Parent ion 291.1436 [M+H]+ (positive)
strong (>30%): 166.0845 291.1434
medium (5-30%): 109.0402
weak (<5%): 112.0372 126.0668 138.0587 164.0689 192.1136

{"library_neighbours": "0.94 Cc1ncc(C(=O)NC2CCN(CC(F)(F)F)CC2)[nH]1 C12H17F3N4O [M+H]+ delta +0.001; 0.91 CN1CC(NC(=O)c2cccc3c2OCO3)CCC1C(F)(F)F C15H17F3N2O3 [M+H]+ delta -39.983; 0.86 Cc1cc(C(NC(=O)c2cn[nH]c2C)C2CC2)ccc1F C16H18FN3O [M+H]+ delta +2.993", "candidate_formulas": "C10H22F3N2O2P (-2.7 ppm), C12H17F3N4O (+3.0 ppm), C12H20F2N4S (-4.7 ppm), C9H18N6O5 (+8.5 ppm); 21 CHNOPSFCl formulas within 10 ppm", "formula": "C12H17F3N4O", "fragments": "192.1136 C10H14N3O+; 166.0845 C7H11F3N+; 109.0402 C5H5N2O+", "smiles": "Cn1cnc(C(=O)NC2CCN(CC(F)(F)F)CC2)c1", "instrument": "Bruker timsTOF Pro 2", "collision_energy": "20 eV"}
